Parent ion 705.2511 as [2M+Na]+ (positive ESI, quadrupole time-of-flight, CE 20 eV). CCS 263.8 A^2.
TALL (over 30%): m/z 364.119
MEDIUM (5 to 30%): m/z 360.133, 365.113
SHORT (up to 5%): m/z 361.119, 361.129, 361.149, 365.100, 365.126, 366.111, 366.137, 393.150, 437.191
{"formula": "C16H23NO5S", "precursor_ion": "C32H46N2NaO10S2+", "rdbe": "6"}
